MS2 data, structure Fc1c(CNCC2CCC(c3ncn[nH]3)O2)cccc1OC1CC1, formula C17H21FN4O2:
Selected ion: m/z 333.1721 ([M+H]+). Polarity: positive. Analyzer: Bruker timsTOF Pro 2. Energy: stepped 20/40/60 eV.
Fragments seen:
{mz:91.054 int:8, mz:108.056 int:2, mz:109.046 int:9, mz:115.055 int:17, mz:117.070 int:10, mz:125.040 int:3, mz:127.055 int:2, mz:145.066 int:8, mz:152.083 int:8, mz:165.072 int:24, mz:333.173 int:100}
